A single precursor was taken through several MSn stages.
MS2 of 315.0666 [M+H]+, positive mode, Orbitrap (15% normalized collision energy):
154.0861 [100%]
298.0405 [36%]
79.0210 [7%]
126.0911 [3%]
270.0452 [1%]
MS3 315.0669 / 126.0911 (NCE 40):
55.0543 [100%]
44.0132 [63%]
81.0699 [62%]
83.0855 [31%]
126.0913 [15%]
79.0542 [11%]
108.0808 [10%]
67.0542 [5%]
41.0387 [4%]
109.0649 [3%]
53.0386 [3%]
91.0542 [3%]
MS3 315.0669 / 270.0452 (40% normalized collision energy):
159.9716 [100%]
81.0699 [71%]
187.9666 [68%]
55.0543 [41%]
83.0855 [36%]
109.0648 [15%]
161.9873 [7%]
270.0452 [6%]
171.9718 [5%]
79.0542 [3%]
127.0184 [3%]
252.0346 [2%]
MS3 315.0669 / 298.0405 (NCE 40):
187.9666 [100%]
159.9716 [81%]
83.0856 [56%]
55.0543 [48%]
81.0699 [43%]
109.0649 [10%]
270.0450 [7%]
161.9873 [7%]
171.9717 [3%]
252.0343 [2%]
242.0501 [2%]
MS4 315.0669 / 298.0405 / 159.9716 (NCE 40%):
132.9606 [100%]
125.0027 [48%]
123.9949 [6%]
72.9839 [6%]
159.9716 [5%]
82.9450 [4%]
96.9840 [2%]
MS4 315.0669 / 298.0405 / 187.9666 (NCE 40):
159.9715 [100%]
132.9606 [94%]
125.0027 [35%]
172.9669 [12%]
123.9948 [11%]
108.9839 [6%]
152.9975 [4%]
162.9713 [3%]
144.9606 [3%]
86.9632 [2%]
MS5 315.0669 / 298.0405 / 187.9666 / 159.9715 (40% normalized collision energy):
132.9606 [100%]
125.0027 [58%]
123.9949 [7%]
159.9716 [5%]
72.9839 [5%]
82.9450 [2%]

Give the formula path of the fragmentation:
C14H17Cl2N2O2+, minus C7H5Cl2NO gives C7H12NO+
C14H17Cl2N2O2+, minus CH3NO gives C13H14Cl2NO+
C14H17Cl2N2O2+, minus H3N gives C14H14Cl2NO2+, minus C8H10O2 gives C6H4Cl2N+
C14H17Cl2N2O2+, minus H3N gives C14H14Cl2NO2+, minus C7H10O gives C7H4Cl2NO+, minus CO gives C6H4Cl2N+
Empirical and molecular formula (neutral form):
C14H16Cl2N2O2
Enter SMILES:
NC(=O)C1CCCCC1C(=O)Nc1ccc(Cl)c(Cl)c1
Which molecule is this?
Lu AF21934
